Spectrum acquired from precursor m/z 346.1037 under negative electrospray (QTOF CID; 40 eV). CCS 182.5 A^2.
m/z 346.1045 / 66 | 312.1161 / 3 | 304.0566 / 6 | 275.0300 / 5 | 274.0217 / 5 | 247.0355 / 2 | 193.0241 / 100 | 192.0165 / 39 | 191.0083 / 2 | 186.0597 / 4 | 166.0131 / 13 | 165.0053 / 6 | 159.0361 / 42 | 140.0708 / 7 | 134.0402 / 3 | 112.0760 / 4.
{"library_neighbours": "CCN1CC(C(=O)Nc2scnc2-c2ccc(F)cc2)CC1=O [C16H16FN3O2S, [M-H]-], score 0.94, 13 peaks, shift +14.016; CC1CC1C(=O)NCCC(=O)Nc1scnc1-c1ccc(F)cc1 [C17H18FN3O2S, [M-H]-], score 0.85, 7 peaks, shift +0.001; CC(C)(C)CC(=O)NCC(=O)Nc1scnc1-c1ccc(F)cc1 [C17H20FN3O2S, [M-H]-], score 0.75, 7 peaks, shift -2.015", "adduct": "[M-H]-", "formula": "C17H18FN3O2S", "fragments": "304.0566 C14H11FN3O2S-, 275.0300 C13H8FN2O2S-, 274.0217 C13H7FN2O2S-, 193.0241 C9H6FN2S-, 192.0165 C9H5FN2S-, 140.0708 C7H10NO2-, 112.0760 C6H10NO-", "neutral_losses": "C3H6 (propene) to 304.0566", "smiles": "CC(C)N1CC(C(=O)Nc2scnc2-c2ccc(F)cc2)CC1=O"}
